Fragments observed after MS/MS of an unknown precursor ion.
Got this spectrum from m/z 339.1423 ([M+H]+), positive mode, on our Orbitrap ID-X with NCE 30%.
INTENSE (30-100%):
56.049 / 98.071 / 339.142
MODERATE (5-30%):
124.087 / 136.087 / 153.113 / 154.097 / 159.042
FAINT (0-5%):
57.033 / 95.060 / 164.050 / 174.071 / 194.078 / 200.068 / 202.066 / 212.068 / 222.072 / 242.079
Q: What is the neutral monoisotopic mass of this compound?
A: 338.1354
Q: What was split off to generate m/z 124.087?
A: C10H8F3NO
Q: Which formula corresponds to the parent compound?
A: C16H17F3N4O
Q: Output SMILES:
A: Cc1nc(C)n(C2CN(C(=O)Cc3ccccc3C(F)(F)F)C2)n1
